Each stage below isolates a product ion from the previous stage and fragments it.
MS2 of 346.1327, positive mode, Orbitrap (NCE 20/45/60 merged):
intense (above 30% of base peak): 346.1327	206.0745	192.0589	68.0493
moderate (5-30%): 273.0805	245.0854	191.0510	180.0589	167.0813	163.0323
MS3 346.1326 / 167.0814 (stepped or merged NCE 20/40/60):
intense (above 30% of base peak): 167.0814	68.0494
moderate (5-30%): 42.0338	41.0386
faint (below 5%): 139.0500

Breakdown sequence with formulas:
C16H20N5O2S+, minus C8H9N3S gives C8H11N2O2+
1. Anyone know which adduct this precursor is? [M+H]+
2. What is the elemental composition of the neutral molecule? C16H19N5O2S
3. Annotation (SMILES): N1(c2ncnc3sc(CC)cc23)CCN2C(=O)N(CC)C(=O)C2C1
